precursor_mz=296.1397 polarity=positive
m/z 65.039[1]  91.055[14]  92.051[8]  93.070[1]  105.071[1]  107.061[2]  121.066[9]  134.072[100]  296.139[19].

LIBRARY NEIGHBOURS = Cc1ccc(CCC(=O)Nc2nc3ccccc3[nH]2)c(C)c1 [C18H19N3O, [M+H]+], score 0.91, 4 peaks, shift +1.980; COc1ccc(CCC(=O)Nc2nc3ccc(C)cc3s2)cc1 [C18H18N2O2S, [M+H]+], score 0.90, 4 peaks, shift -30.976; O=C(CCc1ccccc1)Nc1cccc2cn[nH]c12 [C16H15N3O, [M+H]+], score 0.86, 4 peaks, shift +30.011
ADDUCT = [M+H]+
CANDIDATE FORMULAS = C8H19FN7O2P (+0.8 ppm), C17H17N3O2 (+1.2 ppm), C14H21ClF3N (+3.3 ppm), C10H22FN5S2 (+8.0 ppm), C11H22ClN3O4 (+8.6 ppm); 23 CHNOPSFCl formulas within 10 ppm
FORMULA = C17H17N3O2
FRAGMENTS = 134.072 C7H8N3+; 121.066 C8H9O+; 91.055 C7H7+
DIAGNOSTIC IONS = 91.055 = benzyl/tropylium
SMILES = COc1ccccc1CCC(=O)Nc1nc2ccccc2[nH]1
INSTRUMENT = Bruker timsTOF Pro 2
COLLISION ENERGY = 20/40/60 eV combined
CCS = 167.3
